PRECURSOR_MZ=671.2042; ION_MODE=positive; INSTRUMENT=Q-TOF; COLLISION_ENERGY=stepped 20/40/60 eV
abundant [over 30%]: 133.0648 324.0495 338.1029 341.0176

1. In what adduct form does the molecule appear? [2M+H]+
2. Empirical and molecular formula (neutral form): C17H18FNO3S
3. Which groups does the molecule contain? amide, sulfone, benzene ring, aryl fluoride
4. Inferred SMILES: Cc1cccc(C(=O)Nc2ccc(CS(C)(=O)=O)c(F)c2)c1C
5. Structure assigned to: N-[3-fluoro-4-(methanesulfonylmethyl)phenyl]-2,3-dimethylbenzamide
